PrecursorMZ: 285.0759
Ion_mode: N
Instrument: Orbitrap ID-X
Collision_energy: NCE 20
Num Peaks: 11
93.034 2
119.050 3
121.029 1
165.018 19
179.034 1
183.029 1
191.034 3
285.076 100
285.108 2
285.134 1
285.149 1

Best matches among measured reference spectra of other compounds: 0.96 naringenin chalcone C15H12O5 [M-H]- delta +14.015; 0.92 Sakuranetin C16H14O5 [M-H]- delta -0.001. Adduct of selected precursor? [M-H]-. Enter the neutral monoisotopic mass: 286.0841. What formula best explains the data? C16H14O5. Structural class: Flavonoids. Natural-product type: Shikimates and Phenylpropanoids; Flavonoids; Flavanones. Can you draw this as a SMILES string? Cc1c(O)cc2c(c1O)C(=O)CC(c1ccc(O)cc1)O2. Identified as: Poriol. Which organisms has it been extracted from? Pinus morrisonicola.
